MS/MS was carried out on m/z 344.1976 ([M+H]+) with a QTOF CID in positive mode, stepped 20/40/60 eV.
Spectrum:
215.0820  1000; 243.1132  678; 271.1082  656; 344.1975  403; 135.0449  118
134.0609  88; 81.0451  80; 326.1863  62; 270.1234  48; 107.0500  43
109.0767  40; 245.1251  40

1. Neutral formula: C19H25N3O3
2. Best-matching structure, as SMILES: O=C(NCC(C)C)c1cc(C)ccc1OCc1nnc(C2CCC2)o1
3. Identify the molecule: 2-[(5-cyclobutyl-1,3,4-oxadiazol-2-yl)methoxy]-5-methyl-N-(2-methylpropyl)benzamide
